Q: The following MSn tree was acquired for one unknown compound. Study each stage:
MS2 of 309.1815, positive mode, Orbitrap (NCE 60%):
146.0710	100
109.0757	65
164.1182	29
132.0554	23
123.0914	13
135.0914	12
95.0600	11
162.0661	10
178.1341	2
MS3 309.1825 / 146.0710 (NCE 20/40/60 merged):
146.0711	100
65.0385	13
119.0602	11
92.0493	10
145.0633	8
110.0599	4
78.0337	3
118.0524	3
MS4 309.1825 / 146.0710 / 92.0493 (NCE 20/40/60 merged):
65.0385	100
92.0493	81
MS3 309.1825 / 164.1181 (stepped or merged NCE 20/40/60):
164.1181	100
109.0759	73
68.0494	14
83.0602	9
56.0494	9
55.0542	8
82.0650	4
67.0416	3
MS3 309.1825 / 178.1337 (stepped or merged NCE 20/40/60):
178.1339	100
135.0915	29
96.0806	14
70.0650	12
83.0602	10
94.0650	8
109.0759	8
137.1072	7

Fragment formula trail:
C17H21N6+, minus C9H13N3 gives C8H8N3+, minus C2H2N2 gives C6H6N+
C17H21N6+, minus C8H7N3 gives C9H14N3+
C17H21N6+, minus C7H5N3 gives C10H16N3+
Which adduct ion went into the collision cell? [M+H]+
Provide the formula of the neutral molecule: C17H20N6
Structure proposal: c1(CN2CCC(c3cncn3C)CC2)ccnc2nccnc12
